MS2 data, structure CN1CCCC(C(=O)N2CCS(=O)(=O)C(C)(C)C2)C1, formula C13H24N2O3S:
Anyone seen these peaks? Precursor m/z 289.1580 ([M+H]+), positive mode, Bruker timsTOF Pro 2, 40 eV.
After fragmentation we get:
strong (>30%): 98.0967 [C6H12N+]
medium (5-30%): 70.0650 [C4H8N+] 126.0917 [C7H12NO+] 289.1570 [C13H25N2O3S+]
weak (<5%): 96.0806 [C6H10N+]
Collision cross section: 166.8
